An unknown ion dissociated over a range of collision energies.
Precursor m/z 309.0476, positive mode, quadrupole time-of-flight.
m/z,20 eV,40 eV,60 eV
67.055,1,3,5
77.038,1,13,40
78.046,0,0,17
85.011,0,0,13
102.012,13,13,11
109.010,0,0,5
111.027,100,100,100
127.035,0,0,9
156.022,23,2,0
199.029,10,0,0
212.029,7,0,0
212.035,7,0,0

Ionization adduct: [M+H-NH3]+
Assign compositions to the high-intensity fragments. 199.029 C6H7N4O2S+, 156.022 C5H6N3OS+, 111.027 C6H7S+, 102.012 C2H4N3S+, 85.011 C4H5S+
Empirical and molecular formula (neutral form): C12H15N5O2S2
Connectivity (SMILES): NC(=O)NC(=O)CCSc1nncn1CCc1cccs1
